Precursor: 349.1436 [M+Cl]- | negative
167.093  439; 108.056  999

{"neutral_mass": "314.1743", "candidate_formulas": "C17H22N4O2 (-0.2 ppm), C13H27FO7 (+0.4 ppm), C9H26N6O4S (+1.8 ppm), C12H22F4N4O (+3.9 ppm), C10H19FN10O (+4.7 ppm); 16 CHNOPSFCl formulas within 5 ppm", "formula": "C17H22N4O2", "precursor_ion": "C17H22ClN4O2-", "smiles": "c1cc(CC(=O)NC2COCC2c2n[nH]c(C)n2)cc(C)c1C", "instrument": "Orbitrap ID-X", "collision_energy": "NCE 60%"}
